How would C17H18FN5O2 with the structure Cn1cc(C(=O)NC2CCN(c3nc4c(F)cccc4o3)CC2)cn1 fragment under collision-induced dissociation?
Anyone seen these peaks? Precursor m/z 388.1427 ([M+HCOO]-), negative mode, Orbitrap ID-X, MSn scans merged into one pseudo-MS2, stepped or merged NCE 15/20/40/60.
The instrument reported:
**30-100%** 44.9978
**5-30%** 81.0456 [C4H5N2-],342.1371 [C17H17FN5O2-]
**0-5%** 151.0309 [C7H4FN2O-],178.0986 [C9H12N3O-]
